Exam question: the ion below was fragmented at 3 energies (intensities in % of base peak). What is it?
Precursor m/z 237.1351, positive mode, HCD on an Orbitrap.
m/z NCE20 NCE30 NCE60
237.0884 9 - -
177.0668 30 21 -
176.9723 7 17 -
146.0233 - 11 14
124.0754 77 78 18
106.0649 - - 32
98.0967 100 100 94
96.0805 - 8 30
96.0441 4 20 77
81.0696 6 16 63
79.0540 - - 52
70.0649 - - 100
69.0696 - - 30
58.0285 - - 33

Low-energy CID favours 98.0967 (C6H12N+), whereas high-energy CID favours 70.0649 (C4H8N+).
1. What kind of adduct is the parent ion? [M+H-H2O]+
2. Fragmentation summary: 124.0754 C7H10NO+, 106.0649 C7H8N+, 98.0967 C6H12N+, 96.0805 C6H10N+, 96.0441 C5H6NO+, 81.0696 C6H9+, 79.0540 C6H7+, 70.0649 C4H8N+
3. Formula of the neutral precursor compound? C11H18N4O3
4. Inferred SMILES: Cc1nc(CNC(=O)N2CCCC(C)(O)C2)no1
